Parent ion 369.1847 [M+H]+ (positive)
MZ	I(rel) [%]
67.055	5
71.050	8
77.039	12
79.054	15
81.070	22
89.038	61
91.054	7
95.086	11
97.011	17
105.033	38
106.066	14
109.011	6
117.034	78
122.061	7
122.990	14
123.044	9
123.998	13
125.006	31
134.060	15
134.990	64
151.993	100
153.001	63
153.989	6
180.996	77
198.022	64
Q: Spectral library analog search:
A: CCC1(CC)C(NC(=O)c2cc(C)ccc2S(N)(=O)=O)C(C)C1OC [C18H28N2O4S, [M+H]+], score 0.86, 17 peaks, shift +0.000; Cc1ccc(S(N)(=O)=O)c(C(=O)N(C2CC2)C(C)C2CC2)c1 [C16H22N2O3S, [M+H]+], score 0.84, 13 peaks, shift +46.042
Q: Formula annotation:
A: C18H28N2O4S
Q: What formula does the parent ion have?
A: C18H29N2O4S+
Q: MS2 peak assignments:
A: 180.996 C8H5O3S+; 151.993 C7H4O2S+; 117.034 C8H5O+
Q: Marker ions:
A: 105.033 = benzoyl
Q: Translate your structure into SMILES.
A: Cc1ccc(C(=O)NCC2CCCOC2C(C)(C)C)cc1S(N)(=O)=O
Q: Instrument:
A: Bruker timsTOF Pro 2
Q: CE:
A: 60 eV
Q: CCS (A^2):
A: 188.7
